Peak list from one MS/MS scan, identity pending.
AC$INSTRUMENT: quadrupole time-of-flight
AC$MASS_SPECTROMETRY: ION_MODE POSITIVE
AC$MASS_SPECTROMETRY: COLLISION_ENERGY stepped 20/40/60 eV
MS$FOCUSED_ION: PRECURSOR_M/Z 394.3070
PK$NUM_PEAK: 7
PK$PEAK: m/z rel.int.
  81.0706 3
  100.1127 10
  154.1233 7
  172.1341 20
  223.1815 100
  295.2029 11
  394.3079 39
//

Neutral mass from [M+H]+: 394.3070 - 1.0073 = 393.2997 Da.
Entry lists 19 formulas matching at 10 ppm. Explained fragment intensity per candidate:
C15H39N9OS -0.3 ppm, 20%
C22H39N3O3 +1.5 ppm, 100%
C16H40N7O2P +4.1 ppm, 27%
C15H36FN9O2 +5.4 ppm, 27%
C18H35N9O +8.3 ppm, 80%
Anyone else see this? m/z 172.1341 fits C9H18NO2+ from C22H39N3O3 but nothing from C18H35N9O.
The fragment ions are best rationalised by C22H39N3O3 (delta +1.5 ppm, RDBE 5).
Fragment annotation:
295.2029 C16H27N2O3+, loss of C6H13N
223.1815 C13H23N2O+, loss of C9H17NO2
172.1341 C9H18NO2+, loss of C13H22N2O
154.1233 C9H16NO+, loss of C13H24N2O2
100.1127 C6H14N+, loss of C16H26N2O3
81.0706 C6H9+, loss of C16H31N3O3
Fragment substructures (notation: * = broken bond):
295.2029 *C1CCC(NC(=O)N2CCCC2C2COCCC2O)CC1
223.1815 *C(=O)NC1CCC(N2CCC(C)CC2)CC1
172.1341 *N1CCCC1C1COCCC1O
154.1233 *C1CCOCC1C1CCCN1*
Match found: C22H39N3O3 / CC1CCN(C2CCC(NC(=O)N3CCCC3C3COCCC3O)CC2)CC1
